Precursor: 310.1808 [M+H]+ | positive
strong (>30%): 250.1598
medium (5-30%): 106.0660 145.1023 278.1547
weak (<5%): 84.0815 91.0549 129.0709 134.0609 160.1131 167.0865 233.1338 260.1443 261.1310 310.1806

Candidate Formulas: C13H23N7S (-0.1 ppm), C17H24FNO3 (-1.6 ppm), C20H23NO2 (+2.1 ppm), C18H22F3N (+10.0 ppm); 22 CHNOPSFCl formulas within 10 ppm
Formula: C20H23NO2
Fragments: 278.1547 C19H20NO+, 250.1598 C18H20N+, 145.1023 C11H13+, 106.0660 C7H8N+, 91.0549 C7H7+
Diagnostic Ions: 91.0549 = benzyl/tropylium
Smiles: COC(C(=O)NCC1(c2ccccc2)CCC1)c1ccccc1
Instrument: Bruker timsTOF Pro 2
Collision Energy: 20 eV
Ccs: 170.5
